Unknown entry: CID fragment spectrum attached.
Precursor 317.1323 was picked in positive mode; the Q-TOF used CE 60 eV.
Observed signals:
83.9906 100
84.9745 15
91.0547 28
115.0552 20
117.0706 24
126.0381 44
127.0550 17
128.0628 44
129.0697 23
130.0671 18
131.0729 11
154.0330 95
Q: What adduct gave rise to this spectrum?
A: [M+H]+
Q: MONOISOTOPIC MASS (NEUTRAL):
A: 316.1245
Q: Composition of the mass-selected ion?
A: C17H21N2O2S+
Q: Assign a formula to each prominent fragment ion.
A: 154.0330 C7H8NOS+, 129.0697 C10H9+, 128.0628 C10H8+, 126.0381 C6H8NS+, 117.0706 C9H9+, 115.0552 C9H7+, 91.0547 C7H7+, 83.9906 C3H2NS+
Q: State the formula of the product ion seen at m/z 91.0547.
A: C7H7+
Q: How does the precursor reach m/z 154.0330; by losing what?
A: C10H13NO
Q: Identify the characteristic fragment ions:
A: 91.0547 = benzyl/tropylium
Q: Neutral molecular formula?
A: C17H20N2O2S
Q: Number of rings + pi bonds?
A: 9
Q: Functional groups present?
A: amide, alcohol, benzene ring, thiazole
Q: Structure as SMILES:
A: CC(C)c1nc(C(=O)N2CCc3ccccc3C2CO)cs1
